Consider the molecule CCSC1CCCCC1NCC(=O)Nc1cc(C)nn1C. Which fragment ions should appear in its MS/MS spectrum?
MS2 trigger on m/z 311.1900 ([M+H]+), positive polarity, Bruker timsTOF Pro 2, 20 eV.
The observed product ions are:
tall	112.0872 [C5H10N3+],143.0894 [C8H15S+],172.1157 [C9H18NS+],311.1904 [C15H27N4OS+]
medium	81.0700 [C6H9+],169.1092 [C7H13N4O+],249.1709 [C13H21N4O+]
short	110.0966 [C7H12N+]
Ion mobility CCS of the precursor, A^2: 179.0
